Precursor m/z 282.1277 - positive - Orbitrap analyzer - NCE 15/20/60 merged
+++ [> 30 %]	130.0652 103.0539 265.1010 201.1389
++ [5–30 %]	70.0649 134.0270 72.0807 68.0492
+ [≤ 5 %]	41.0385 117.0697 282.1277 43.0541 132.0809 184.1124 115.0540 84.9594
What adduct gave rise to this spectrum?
[M+H]+
Ion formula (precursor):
C13H20N3O2S+
Fragment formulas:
265.1010 C13H17N2O2S+; 130.0652 C9H8N+; 103.0539 C8H7+
Parent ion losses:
H3N (ammonia) to 265.1010
MolecularFormula:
C13H19N3O2S
SMILES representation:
NC1c2ccccc2CC1NS(=O)(=O)N1CCCC1
